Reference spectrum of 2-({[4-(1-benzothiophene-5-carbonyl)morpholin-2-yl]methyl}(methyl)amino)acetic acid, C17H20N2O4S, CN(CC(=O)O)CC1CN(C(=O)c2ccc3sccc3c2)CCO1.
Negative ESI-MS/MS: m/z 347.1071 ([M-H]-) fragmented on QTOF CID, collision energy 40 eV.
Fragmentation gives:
- 220.043(100.0%) = C11H10NO2S-
- 133.011(81.5%) = C8H5S-
- 218.028(61.8%) = C11H8NO2S-
- 177.002(20.8%)
- 190.033(17.3%) = C10H8NOS-
- 202.033(14.7%) = C11H8NOS-
- 88.039(8.0%) = C3H6NO2-
- 176.017(7.0%) = C9H6NOS-
- 161.007(6.3%) = C9H5OS-
- 86.024(3.2%) = C3H4NO2-
- 144.067(3.1%) = C6H10NO3-
- 347.106(3.0%) = C17H19N2O4S-
- 84.008(2.4%) = C3H2NO2-
CCS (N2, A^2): 200.3
